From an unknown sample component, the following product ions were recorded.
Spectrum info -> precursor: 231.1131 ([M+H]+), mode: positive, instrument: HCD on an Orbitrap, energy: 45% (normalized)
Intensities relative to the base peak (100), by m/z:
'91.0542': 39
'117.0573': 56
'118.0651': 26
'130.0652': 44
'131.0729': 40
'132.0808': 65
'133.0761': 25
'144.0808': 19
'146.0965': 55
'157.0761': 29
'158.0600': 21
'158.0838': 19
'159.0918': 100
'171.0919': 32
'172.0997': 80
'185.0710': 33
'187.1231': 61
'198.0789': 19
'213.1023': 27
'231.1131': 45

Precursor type [M+H]+; M(neutral) = 231.1131 - 1.0073 = 230.1058 Da.
Within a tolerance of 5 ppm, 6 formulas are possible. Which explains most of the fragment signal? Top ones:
C5H16ClFN6O 0.0 ppm, 18%
C13H14N2O2 +1.3 ppm, 100%
C6H14N8S -1.7 ppm, 0%
C10H15FN2O3 -3.7 ppm, 5%
C10H18ClF3 +4.0 ppm, 0%
C5H16ClFN6O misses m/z 172.0997; C13H14N2O2 gets it as C11H12N2+.
Formula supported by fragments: C13H14N2O2, +1.3 ppm, RDBE 8.
Formulas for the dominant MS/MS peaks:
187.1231 C12H15N2+, loss of carbon dioxide (CO2)
185.0710 C11H9N2O+, loss of C2H6O
172.0997 C11H12N2+, loss of C2H3O2
159.0918 C10H11N2+, loss of C3H4O2
91.0542 C7H7+, loss of C6H8N2O2
The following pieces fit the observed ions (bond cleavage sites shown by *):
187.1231 *c1cnn(-c2ccc(C)cc2)c1CC
185.0710 *C(=O)c1cnn(-c2ccc(C)cc2)c1*
159.0918 *c1cnn(-c2ccc(C)cc2)c1*
91.0542 *c1ccc(C)cc1
The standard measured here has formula C13H14N2O2 and structure CCc1c(C(=O)O)cnn1-c1ccc(C)cc1.
